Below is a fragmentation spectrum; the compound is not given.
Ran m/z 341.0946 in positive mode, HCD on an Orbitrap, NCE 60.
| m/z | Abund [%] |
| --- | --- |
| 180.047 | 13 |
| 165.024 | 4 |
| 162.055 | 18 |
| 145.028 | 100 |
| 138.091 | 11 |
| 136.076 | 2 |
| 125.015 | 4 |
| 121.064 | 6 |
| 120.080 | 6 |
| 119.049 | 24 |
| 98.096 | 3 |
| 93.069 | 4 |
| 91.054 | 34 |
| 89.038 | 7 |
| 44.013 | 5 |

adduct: [M+H]+
neutral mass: 340.0882
formula: C18H16N2O3S
groups: amide, phenol, aniline nitrogen, benzene ring, furan
smiles: Cc1cc(O)c(NC(=S)NC(=O)c2cc3ccccc3o2)cc1C
